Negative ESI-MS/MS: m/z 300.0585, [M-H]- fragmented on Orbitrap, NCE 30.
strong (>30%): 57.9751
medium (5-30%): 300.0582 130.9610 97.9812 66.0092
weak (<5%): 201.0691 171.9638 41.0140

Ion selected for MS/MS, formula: C10H14N5O2S2-. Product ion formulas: 130.9610 C2HN3S2-; 97.9812 C2N3S-; 57.9751 CNS-. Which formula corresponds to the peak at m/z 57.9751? CNS-. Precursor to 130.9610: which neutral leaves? C8H13N2O2. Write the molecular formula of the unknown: C10H15N5O2S2. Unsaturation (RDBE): 6. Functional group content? amide, aniline nitrogen, thioether, piperidine. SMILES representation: c1(SCC(=O)N2CCC(C(N)=O)CC2)nnc(N)s1.
